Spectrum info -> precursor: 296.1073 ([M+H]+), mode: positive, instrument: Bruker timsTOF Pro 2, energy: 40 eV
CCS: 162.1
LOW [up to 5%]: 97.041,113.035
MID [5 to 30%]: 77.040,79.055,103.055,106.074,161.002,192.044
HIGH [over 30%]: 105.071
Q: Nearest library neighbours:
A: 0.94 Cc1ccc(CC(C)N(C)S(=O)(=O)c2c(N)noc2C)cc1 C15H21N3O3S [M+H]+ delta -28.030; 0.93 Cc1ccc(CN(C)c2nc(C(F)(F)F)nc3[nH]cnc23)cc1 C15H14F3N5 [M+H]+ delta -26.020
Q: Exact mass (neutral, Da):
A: 295.0991
Q: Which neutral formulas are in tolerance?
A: C21H13NO (+1.0 ppm), C8H12F3N7O2 (-1.5 ppm), C10H15F6NO2 (-2.3 ppm), C12H22ClNO3S (-2.9 ppm), C13H17N3O3S (+3.3 ppm); 36 CHNOPSFCl formulas within 10 ppm
Q: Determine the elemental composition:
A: C13H17N3O3S
Q: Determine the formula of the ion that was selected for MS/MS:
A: C13H18N3O3S+
Q: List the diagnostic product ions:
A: 77.040 = phenyl
Q: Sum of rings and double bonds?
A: 7
Q: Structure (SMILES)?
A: Cc1onc(N)c1S(=O)(=O)N(C)C(C)c1ccccc1
